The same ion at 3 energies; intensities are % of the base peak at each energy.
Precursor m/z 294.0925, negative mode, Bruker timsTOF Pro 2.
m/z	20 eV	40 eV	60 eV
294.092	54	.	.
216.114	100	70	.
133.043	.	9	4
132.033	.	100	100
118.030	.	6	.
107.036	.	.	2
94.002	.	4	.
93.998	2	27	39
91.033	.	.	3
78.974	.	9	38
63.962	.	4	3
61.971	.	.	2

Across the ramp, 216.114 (C12H14N3O-) is the base peak at the low end and 132.033 (C7H4N2O-) at the high end.
{"adduct": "[M-H]-", "fragments": "216.114 C12H14N3O-, 132.033 C7H4N2O-, 93.998 CH4NO2S-, 78.974 HNO2S-", "formula": "C13H17N3O3S", "smiles": "CS(=O)(=O)NC1CCCN(c2nc3ccccc3o2)C1"}
